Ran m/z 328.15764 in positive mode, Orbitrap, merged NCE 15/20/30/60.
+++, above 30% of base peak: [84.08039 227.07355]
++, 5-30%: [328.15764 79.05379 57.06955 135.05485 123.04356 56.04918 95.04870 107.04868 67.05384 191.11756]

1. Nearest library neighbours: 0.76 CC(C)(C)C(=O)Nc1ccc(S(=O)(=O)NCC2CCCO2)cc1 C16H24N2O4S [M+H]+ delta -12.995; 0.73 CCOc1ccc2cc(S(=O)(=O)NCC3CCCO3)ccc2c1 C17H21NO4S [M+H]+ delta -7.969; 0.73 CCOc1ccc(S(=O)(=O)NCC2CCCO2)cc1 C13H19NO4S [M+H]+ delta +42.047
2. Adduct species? [M+H]+
3. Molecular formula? C16H25NO4S
4. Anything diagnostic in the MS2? 57.06955 = butyl cation
5. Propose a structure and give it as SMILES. CCCCOc1ccc(S(=O)(=O)NCC2CCCO2)cc1C
